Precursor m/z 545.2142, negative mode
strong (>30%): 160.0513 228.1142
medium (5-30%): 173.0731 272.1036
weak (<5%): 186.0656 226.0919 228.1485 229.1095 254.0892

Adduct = [2M-H]-
Formula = C14H15N3O3
Fragments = 272.1036 C14H14N3O3-; 228.1142 C13H14N3O-; 186.0656 C10H8N3O-; 173.0731 C10H9N2O-; 160.0513 C8H6N3O-
Groups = carboxylic acid, benzene ring, piperidine, pyrimidine
Smiles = c12ccccc1nc(N1CCC(C(=O)O)CC1)[nH]c2=O
Instrument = Bruker timsTOF Pro 2
Collision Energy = 60 eV
Ccs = 260.6
